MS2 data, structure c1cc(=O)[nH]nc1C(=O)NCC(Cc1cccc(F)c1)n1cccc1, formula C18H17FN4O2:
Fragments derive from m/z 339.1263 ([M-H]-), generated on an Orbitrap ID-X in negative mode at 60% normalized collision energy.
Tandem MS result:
41.003 85
41.998 86
44.998 26
66.034 157
67.018 114
95.024 999
